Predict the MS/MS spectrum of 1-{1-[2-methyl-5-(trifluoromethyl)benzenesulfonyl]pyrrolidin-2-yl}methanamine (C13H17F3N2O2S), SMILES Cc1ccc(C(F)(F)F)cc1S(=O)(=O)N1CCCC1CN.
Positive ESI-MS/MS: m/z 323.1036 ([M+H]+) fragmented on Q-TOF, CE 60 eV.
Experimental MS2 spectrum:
70.065 / 40
82.065 / 57
83.029 / 41
84.081 / 79
99.023 / 31
109.045 / 1000
119.030 / 167
139.036 / 116
147.036 / 24
159.042 / 704
Collision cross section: 172.5
